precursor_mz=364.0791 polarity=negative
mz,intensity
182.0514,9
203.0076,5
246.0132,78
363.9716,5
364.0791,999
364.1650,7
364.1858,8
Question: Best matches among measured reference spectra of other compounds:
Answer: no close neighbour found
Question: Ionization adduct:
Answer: [M-H]-
Question: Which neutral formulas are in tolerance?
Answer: C19H15F4NS (+0.7 ppm), C16H19N3O3S2 (-1.1 ppm), C10H18F3N3O6S (-1.3 ppm), C12H19ClF3NO6 (+2.9 ppm), C13H20NO9P (-3.3 ppm); 60 CHNOPSFCl formulas within 5 ppm
Question: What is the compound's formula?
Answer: C16H19N3O3S2
Question: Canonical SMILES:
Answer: CCCc1nc(C)c(C(=O)NS(=O)(=O)N2CCc3ccccc32)s1
Question: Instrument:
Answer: Orbitrap ID-X
Question: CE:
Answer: NCE 20
